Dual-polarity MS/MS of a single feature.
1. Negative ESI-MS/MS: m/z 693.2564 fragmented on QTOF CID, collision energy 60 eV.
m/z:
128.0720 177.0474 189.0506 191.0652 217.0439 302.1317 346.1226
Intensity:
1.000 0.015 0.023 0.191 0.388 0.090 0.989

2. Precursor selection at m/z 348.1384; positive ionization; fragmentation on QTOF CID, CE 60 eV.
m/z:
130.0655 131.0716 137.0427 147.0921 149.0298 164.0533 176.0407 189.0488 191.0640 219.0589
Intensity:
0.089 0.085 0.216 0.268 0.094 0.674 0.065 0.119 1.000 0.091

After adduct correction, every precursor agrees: 347.1318 from 693.2564 as [2M-H]-, 347.1311 from 348.1384 as [M+H]+.
Suggest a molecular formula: C17H21N3O3S. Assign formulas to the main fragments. from the [2M-H]- precursor, 217.0439 C11H9N2OS-; 191.0652 C10H11N2S-; 128.0720 C6H10NO2-. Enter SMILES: Cc1nc(SCC(=O)N2CCC(C(=O)O)CC2)c(C#N)c(C)c1C.
